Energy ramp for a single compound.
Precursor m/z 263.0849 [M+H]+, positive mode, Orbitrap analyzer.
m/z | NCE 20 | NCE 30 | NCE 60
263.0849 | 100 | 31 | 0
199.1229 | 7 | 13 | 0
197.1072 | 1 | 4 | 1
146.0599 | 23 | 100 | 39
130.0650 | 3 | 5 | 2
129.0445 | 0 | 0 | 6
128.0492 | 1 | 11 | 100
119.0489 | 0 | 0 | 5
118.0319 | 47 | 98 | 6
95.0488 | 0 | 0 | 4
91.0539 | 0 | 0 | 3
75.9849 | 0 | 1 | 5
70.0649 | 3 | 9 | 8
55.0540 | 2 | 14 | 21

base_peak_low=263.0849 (C13H15N2O2S+); base_peak_high=128.0492 (C9H6N+)
- Neutral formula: C13H14N2O2S
- Identify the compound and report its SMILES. c1cccc2ccc(S(=O)(=O)N3CCCC3)nc12
